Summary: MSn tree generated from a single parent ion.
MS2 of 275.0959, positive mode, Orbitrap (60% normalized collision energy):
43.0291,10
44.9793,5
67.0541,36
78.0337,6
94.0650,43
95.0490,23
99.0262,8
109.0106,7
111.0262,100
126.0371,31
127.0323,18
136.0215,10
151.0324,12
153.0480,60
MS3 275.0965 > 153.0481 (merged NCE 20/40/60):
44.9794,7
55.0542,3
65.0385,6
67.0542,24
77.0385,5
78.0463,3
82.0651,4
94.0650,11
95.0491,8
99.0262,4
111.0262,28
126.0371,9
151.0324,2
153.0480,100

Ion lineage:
C13H15N4OS+ -(C6H6N2O)-> C7H9N2S+
Ionization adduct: [M+H]+. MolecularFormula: C13H14N4OS. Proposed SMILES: Nc1nc2c(s1)CC(NC(=O)c1ccncc1)CC2.
